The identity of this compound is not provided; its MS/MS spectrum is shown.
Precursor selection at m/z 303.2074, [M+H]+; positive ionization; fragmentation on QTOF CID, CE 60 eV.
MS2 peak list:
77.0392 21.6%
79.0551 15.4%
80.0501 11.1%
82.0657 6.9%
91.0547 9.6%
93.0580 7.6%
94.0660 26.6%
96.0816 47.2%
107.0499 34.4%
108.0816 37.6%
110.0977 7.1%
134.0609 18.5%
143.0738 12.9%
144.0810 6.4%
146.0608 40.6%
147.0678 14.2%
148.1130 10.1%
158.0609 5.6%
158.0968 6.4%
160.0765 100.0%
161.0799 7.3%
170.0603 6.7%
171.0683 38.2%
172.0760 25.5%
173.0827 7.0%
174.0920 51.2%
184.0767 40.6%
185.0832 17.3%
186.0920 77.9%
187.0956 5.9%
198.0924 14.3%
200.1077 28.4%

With [M+H]+ as the ion type, we get M = 303.2074 - 1.0073 = 302.2001.
11 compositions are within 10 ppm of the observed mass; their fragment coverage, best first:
C18H26N2O2 +2.3 ppm, 89%
C13H27ClN6 +5.1 ppm, 80%
C11H23FN8O +7.4 ppm, 59%
Result: C18H26N2O2 explains the most MS/MS signal at +2.3 ppm, RDBE 7.
Peak-by-peak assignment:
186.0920 C12H12NO+, loss of C6H15NO
174.0920 C11H12NO+, loss of C7H15NO
160.0765 C10H10NO+, loss of C8H17NO
146.0608 C9H8NO+, loss of C9H19NO
96.0816 C6H10N+, loss of C12H17NO2
Thus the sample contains 3-methyl-1-[4-(7-methyl-1,3-benzoxazol-2-yl)piperidin-1-yl]butan-2-ol (C18H26N2O2), drawn as Cc1cccc2nc(C3CCN(CC(O)C(C)C)CC3)oc12.
